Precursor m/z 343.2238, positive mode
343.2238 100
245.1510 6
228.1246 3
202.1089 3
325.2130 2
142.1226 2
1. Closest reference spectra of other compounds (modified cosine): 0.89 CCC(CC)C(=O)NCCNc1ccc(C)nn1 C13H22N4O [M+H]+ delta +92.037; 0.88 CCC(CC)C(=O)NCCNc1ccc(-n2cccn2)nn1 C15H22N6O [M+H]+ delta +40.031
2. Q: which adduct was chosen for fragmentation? [M+H]+
3. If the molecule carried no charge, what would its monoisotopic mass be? 342.2168
4. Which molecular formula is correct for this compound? C18H26N6O
5. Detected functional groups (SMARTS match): amide, pyridine
6. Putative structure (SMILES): CCC(CC)C(=O)NCCNc1ccc(Nc2cccc(C)n2)nn1
7. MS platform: Orbitrap ID-X
8. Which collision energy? 20% (normalized)
